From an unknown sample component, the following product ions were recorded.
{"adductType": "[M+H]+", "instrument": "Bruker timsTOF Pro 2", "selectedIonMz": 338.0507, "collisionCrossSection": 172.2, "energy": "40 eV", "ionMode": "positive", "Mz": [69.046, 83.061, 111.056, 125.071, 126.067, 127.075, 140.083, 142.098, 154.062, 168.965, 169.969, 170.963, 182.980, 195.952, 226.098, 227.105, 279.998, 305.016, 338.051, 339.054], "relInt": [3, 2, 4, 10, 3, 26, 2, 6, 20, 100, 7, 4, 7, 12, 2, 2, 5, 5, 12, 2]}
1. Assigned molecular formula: C14H16BrN3O2
2. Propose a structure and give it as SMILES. COc1c(NC(=O)Cc2ccc(Br)cc2)c(C)nn1C
